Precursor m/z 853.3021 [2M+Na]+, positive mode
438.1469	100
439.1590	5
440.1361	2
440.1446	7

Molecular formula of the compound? C21H25N3O4S. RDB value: 11. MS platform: Bruker timsTOF Pro 2. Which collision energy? 40 eV. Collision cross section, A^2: 260.9.
